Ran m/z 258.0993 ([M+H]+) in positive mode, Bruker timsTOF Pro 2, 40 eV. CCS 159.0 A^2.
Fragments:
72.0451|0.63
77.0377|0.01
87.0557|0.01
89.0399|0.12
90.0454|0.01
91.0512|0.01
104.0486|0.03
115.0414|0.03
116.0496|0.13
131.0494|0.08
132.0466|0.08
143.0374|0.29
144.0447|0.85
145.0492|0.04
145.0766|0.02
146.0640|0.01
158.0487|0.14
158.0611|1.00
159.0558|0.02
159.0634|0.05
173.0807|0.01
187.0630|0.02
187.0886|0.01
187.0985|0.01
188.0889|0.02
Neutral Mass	257.0913
Precursor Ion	C12H12N5O2+
Fragments	89.0399 C7H5+; 72.0451 C3H6NO+
Formula	C12H11N5O2
Rdbe	10
Groups	amide; benzene ring; furan
Smiles	n1c(-c2cc3ccccc3o2)nnn1CC(=O)NC
